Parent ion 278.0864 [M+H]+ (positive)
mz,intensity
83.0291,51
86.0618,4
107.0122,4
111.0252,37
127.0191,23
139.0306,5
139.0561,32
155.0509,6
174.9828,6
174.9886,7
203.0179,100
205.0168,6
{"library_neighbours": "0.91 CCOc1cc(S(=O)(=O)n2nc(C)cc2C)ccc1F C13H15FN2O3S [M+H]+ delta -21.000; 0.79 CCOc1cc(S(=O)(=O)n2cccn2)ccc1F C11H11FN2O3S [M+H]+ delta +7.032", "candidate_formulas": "C11H16FNO4S (+2.6 ppm), C13H18Cl2FN (-3.3 ppm), C9H18F3NOS2 (+3.4 ppm), C9H19ClF2NO2P (-6.8 ppm), C15H8FN5 (+9.9 ppm); 28 CHNOPSFCl formulas within 10 ppm", "formula": "C11H16FNO4S", "fragments": "203.0179 C8H8FO3S+; 139.0561 C8H8FO+; 139.0306 C3H9NO3S+; 83.0291 C5H4F+", "rdbe": "4", "name": "3-ethoxy-4-fluoro-N-(2-hydroxypropyl)benzene-1-sulfonamide", "smiles": "CCOc1cc(S(=O)(=O)NCC(C)O)ccc1F", "instrument": "Bruker timsTOF Pro 2", "collision_energy": "20/40/60 eV combined", "ccs": "160.9"}
